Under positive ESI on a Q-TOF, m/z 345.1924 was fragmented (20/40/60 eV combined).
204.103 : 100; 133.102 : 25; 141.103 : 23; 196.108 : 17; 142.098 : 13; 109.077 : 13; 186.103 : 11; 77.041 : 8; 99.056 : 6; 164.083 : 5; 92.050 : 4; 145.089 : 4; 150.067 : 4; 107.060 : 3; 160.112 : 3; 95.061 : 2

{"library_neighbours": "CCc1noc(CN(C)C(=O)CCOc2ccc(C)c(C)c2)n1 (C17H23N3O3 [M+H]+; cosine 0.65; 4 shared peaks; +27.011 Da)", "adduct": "[M+H]+", "formula": "C18H24N4O3", "groups": "amide; benzene ring", "smiles": "c1cccc(C(=O)N(C)Cc2nc(CC)no2)c1NC(=O)C(C)(C)C"}
